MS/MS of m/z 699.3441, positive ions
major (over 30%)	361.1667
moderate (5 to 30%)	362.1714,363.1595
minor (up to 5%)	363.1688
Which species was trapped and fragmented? [2M+Na]+. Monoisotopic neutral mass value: 338.1776. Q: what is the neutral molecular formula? C16H26N4O2S. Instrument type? Bruker timsTOF Pro 2. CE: 40 eV. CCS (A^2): 273.8.
